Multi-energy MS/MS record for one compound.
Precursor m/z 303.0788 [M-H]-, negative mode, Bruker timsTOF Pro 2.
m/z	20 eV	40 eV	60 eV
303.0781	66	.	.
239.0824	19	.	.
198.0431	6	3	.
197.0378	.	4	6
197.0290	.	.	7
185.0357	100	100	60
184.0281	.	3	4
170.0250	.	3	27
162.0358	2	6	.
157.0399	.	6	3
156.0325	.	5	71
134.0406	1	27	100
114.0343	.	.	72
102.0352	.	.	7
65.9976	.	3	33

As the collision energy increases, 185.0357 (C10H5N2O2-) gives way to 134.0406 (C8H5FN-) as the dominant ion.
Fragments: 239.0824 C14H11N2O2-; 185.0357 C10H5N2O2-; 170.0250 C10H4NO2-; 134.0406 C8H5FN-; 114.0343 C8H4N-; 65.9976 C3NO-
Formula: C15H13FN2O4
Smiles: O=C(O)C1CCN(C(=O)c2ncoc2-c2ccccc2F)C1
Name: 1-[5-(2-fluorophenyl)-1,3-oxazole-4-carbonyl]pyrrolidine-3-carboxylic acid
